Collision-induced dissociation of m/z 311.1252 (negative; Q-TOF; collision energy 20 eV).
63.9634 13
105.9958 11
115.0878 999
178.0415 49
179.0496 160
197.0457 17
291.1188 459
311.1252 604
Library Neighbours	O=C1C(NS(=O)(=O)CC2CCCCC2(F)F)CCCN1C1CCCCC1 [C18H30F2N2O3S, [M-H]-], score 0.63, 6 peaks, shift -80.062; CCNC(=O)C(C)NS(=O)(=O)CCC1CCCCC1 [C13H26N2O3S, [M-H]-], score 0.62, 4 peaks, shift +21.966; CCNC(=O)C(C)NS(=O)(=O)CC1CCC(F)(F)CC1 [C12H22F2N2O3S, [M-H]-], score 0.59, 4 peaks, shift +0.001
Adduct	[M-H]-
Neutral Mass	312.1319
Formula	C12H22F2N2O3S
Fragments	291.1188 C12H20FN2O3S-, 179.0496 C5H11N2O3S-, 178.0415 C5H10N2O3S-, 115.0878 C5H11N2O-
Smiles	CCNC(=O)C(C)NS(=O)(=O)CC1CCCCC1(F)F
Name	2-[(2,2-difluorocyclohexyl)methanesulfonamido]-N-ethylpropanamide
